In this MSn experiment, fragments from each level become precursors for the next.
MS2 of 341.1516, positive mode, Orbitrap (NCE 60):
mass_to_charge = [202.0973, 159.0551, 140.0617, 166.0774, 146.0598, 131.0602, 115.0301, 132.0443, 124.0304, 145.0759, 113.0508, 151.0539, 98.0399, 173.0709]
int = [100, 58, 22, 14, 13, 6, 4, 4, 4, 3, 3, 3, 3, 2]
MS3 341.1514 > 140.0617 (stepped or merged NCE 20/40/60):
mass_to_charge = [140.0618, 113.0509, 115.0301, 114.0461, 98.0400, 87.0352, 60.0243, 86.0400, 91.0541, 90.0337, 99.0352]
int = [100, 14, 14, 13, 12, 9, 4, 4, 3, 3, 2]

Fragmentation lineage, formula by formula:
C17H18FN6O+ -(C11H11N3O)-> C6H7FN3+
adduct: [M+H]+
formula: C17H17FN6O
smiles: Cn1c(N2CCN(c3ncc(F)cn3)CC2)nc2ccccc2c1=O
